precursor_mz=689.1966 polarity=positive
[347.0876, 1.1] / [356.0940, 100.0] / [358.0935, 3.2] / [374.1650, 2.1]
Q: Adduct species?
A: [2M+Na]+
Q: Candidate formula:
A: C17H19NO4S
Q: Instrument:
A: Bruker timsTOF Pro 2
Q: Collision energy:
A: 20/40/60 eV combined
Q: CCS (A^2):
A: 251.8
